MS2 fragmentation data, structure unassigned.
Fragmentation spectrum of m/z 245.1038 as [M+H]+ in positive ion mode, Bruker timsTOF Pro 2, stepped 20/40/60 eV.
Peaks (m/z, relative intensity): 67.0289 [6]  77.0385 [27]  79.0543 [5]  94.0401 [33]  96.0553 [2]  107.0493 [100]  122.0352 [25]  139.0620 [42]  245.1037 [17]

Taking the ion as [M+H]+, the neutral mass is 245.1038 - 1.0073 = 244.0965 Da.
Within 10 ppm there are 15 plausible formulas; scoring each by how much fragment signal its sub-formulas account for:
C12H12N4O2 +2.0 ppm, 100%
C9H13FN4O3 -2.6 ppm, 100%
C7H13ClN8 +5.5 ppm, 100%
Explained-intensity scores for C12H12N4O2 and C7H13ClN8 are indistinguishable; the molecular formula is C12H12N4O2 (+2.0 ppm, RDBE 9).
Can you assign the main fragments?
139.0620 C5H7N4O+, loss of C7H6O
122.0352 C5H4N3O+, loss of C7H9NO
107.0493 C7H7O+, loss of C5H6N4O; hydroxybenzyl
94.0401 C4H4N3+, loss of C8H9NO2
79.0543 C6H7+, loss of C6H6N4O2
77.0385 C6H5+, loss of C6H8N4O2; phenyl
The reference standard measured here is 3-amino-N-[(4-hydroxyphenyl)methyl]pyrazine-2-carboxamide, C12H12N4O2, Nc1nccnc1C(=O)NCc1ccc(O)cc1.
